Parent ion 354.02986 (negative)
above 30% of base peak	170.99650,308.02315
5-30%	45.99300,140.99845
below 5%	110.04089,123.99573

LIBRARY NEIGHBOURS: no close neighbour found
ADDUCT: [M+HCOO]-
CANDIDATE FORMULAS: C13H9ClFN3O3 (0.0 ppm), C6H15Cl2FN5O2P (-2.5 ppm), C15H8N3O3P (+4.3 ppm); 34 CHNOPSFCl formulas within 5 ppm
FORMULA: C13H9ClFN3O3
FRAGMENTS: 308.02315 C13H8ClFN3O3-, 170.99650 C6H4ClN2O2-, 45.99300 NO2-
GROUPS: nitro; urea; benzene ring; aryl fluoride; aryl chloride
SMILES: O=C(Nc1ccc(F)cc1)Nc1ccc(Cl)c([N+](=O)[O-])c1
NAME: DTHIB
INSTRUMENT: Orbitrap ID-X
COLLISION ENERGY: stepped or merged NCE 15/20/60
